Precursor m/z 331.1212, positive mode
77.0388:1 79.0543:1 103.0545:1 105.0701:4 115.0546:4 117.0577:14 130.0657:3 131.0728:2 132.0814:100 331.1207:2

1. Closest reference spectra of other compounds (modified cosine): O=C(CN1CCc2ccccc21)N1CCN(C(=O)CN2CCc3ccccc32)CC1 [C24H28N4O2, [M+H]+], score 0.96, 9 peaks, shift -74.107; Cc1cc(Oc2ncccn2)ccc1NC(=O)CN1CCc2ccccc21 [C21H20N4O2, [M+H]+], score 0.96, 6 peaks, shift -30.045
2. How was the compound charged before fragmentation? [M+H]+
3. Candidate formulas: C18H19ClN2O2 (+1.3 ppm), C15H20ClFN2O3 (-2.2 ppm), C10H23ClN4O4S (+3.2 ppm), C16H15F5N2 (-4.9 ppm); 66 CHNOPSFCl formulas within 10 ppm
4. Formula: C18H19ClN2O2
5. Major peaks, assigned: 132.0814 C9H10N+; 117.0577 C8H7N+; 115.0546 C9H7+
6. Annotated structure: COc1cc(Cl)c(C)cc1NC(=O)CN1CCc2ccccc21
7. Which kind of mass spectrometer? Bruker timsTOF Pro 2
8. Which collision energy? 20/40/60 eV combined
9. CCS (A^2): 184.8
